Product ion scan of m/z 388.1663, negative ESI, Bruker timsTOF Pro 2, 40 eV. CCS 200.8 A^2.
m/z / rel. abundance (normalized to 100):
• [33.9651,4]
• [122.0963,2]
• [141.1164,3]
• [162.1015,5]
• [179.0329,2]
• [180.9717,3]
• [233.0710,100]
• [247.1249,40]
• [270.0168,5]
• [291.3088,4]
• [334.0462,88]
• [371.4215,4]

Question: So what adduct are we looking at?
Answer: [M-H]-
Question: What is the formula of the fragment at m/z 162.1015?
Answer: C9H12N3-
Question: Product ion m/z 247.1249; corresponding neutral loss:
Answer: C6H7NO3
Question: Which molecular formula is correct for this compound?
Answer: C23H23N3O3
Question: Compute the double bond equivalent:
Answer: 14
Question: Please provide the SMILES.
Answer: C=C(C)CNC(=O)C12CCC(=O)N1c1ccccc1C(=O)N2Cc1ccccc1
